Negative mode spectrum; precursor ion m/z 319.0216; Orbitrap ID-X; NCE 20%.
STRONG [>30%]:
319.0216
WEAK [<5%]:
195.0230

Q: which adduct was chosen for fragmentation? [M-H]-. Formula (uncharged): C14H12N2O3S2. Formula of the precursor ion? C14H11N2O3S2-. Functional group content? sulfone, aniline nitrogen, benzene ring, furan, thiazole. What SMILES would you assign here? CS(=O)(=O)c1ccc(Nc2nc(-c3ccoc3)cs2)cc1.
